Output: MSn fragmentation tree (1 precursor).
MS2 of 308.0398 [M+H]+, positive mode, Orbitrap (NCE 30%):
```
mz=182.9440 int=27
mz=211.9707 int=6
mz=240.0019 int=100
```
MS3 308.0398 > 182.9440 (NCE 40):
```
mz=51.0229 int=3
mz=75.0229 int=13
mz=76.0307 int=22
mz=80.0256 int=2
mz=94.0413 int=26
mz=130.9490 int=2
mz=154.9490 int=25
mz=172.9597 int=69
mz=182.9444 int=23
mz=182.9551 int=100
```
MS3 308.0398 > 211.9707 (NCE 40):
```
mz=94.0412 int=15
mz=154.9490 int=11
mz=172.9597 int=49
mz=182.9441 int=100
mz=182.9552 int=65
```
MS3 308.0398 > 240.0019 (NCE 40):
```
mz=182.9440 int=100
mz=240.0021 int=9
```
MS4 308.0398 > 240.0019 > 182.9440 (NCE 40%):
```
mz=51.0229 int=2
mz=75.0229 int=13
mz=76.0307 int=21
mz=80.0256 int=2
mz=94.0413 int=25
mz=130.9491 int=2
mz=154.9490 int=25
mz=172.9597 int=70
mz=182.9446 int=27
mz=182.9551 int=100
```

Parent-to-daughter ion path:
C13H15BrN3O+ -(C6H11N3)-> C7H4BrO+
C13H15BrN3O+ -(C5H8N2)-> C8H7BrNO+
C13H15BrN3O+ -(C3H4N2)-> C10H11BrNO+ -(C3H7N)-> C7H4BrO+
Formula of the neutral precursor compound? C13H14BrN3O. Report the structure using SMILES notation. O=C(NCCCn1ccnc1)c1cccc(Br)c1.
